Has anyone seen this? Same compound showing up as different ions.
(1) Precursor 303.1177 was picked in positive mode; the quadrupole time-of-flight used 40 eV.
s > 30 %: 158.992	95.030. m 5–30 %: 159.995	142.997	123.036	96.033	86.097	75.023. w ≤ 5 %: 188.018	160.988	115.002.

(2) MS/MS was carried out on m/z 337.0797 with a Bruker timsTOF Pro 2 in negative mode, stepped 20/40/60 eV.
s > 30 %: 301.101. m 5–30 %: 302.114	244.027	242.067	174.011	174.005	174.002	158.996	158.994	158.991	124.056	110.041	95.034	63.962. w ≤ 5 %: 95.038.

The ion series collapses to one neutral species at 302.1104 from 303.1177 as [M+H]+, 302.1103 from 337.0797 as [M+Cl]-.
{"formula": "C13H19FN2O3S", "fragments": "from the [M+H]+ precursor, 158.992 C6H4FO2S+, 142.997 C6H4FOS+, 95.030 C6H4F+, 86.097 C5H12N+, 75.023 C6H3+", "smiles": "CNC(=O)C(CC(C)C)NS(=O)(=O)c1ccc(F)cc1", "name": "2-(4-fluorobenzenesulfonamido)-N,4-dimethylpentanamide"}
